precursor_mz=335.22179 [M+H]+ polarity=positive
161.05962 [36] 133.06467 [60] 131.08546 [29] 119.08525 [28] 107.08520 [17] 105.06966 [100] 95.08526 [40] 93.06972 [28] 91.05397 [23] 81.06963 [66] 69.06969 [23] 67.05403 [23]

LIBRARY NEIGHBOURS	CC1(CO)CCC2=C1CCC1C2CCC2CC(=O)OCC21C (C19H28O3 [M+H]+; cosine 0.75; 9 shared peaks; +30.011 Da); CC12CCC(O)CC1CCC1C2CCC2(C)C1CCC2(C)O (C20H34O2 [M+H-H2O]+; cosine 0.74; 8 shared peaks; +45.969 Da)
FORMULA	C20H30O4
PRECURSOR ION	C20H31O4+
FRAGMENTS	133.06467 C9H9O+; 105.06966 C8H9+; 81.06963 C6H9+
CLASS	Organoheterocyclic compounds / Naphthofurans
SMILES	CC1C2=CC(=O)OC2(O)CC2C1CCC1C(C)(C)CCC(O)C21C
INSTRUMENT	Orbitrap ID-X
COLLISION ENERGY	NCE 60%
